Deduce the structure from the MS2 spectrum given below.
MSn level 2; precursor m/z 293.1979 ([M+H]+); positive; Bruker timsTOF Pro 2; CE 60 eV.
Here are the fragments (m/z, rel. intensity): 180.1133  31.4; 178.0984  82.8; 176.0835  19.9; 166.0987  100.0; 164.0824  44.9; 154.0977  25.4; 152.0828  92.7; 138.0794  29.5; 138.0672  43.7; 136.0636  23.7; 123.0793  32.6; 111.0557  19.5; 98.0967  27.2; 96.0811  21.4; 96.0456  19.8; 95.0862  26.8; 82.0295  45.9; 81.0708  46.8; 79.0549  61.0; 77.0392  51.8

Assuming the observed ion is [M+H]+, M is 293.1979 - 1.0073 = 292.1906 Da.
Searched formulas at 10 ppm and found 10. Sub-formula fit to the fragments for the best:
C15H24N4O2 +2.4 ppm, 100%
C13H29N2O3P -3.3 ppm, 60%
C10H25ClN8 +5.3 ppm, 66%
C8H21FN10O +7.7 ppm, 61%
Second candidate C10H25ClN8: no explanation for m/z 82.0295. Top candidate C15H24N4O2: C4H4NO+.
best_formula=C15H24N4O2 ppm_error=+2.4 rdbe=6
Explaining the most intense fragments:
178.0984 C9H12N3O+, loss of C6H13NO
166.0987 C8H12N3O+, loss of C7H13NO
152.0828 C7H10N3O+, loss of C8H15NO
79.0549 C6H7+, loss of C9H18N4O2
77.0392 C6H5+, loss of C9H20N4O2
Likely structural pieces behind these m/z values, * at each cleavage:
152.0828 *N(*)c1nc(C)nc(OC)c1C
Final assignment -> 2-[1-(6-methoxy-2,5-dimethylpyrimidin-4-yl)azepan-4-yl]acetamide, C15H24N4O2, COc1nc(C)nc(N2CCCC(CC(N)=O)CC2)c1C
